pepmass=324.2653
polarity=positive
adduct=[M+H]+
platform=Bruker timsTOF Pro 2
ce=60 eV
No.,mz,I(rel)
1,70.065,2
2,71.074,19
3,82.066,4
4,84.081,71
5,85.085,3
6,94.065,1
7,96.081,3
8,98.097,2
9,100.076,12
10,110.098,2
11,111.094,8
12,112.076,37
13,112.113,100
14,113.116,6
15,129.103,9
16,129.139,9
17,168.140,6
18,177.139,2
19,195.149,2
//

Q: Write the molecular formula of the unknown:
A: C18H33N3O2
Q: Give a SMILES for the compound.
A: CN(C)C1CCC(NC(=O)C2CCCN(C(=O)C(C)(C)C)C2)C1
